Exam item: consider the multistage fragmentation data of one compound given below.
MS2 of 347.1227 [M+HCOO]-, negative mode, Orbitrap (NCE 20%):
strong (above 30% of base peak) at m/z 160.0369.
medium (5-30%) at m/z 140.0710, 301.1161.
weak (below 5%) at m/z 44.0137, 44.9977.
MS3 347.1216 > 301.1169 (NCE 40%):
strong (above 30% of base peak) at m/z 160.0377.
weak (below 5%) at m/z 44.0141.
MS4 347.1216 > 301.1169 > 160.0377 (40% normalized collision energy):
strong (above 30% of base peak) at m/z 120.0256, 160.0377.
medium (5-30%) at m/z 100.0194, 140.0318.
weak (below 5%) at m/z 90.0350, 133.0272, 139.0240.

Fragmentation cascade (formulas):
C15H18F3N2O4- -(CH2O2)-> C14H16F3N2O2- -(C7H11NO2)-> C7H5F3N-
- Proposed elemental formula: C14H17F3N2O2
- Predicted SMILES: O=C(NCCC(O)C1CC1)Nc1cccc(C(F)(F)F)c1
